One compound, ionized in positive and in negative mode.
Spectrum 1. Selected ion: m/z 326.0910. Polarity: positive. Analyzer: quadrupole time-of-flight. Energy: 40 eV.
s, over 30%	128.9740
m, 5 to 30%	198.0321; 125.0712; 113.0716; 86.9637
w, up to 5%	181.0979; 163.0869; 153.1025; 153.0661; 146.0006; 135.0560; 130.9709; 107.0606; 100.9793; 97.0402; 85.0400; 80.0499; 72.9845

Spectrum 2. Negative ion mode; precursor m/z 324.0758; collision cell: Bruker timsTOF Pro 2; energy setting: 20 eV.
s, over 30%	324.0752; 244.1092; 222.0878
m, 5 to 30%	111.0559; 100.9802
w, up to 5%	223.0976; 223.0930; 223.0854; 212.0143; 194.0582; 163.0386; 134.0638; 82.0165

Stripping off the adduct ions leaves 325.0837 from 326.0910 as [M+H]+; 325.0831 from 324.0758 as [M-H]-.
Elemental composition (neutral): C14H16ClN3O4. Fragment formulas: from the [M-H]- precursor, 244.1092 C13H14N3O2-; 222.0878 C10H12N3O3-; 111.0559 C5H7N2O-; 100.9802 C4H2ClO-. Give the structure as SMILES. CCn1cc(OC2COCC2NC(=O)c2ccoc2Cl)cn1.
